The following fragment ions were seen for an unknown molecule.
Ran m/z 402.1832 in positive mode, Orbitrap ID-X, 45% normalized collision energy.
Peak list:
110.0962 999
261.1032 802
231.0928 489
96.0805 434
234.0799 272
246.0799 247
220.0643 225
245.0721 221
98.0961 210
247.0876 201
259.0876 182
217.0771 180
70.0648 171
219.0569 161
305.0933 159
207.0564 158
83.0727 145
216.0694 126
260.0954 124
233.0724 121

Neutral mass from [M+H]+: 402.1832 - 1.0073 = 401.1759 Da.
Mass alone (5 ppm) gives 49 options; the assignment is C21H24FN3O4, error +2.1 ppm, RDBE 11.
Fragment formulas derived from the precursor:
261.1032 C14H14FN2O2+, loss of C7H11NO2
246.0799 C13H11FN2O2+, loss of C8H14NO2
245.0721 C13H10FN2O2+, loss of C8H15NO2
234.0799 C12H11FN2O2+, loss of C9H14NO2
231.0928 C13H12FN2O+, loss of C8H13NO3
220.0643 C11H9FN2O2+, loss of C10H16NO2
110.0962 C7H12N+, loss of C14H13FN2O4
98.0961 C6H12N+, loss of C15H13FN2O4
96.0805 C6H10N+, loss of C15H15FN2O4
Spectrum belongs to Moxifloxacin (C21H24FN3O4); structure given as C1C2NCCCC2CN1c1c(F)cc2c(=O)c(C(=O)O)cn(C3CC3)c2c1OC.
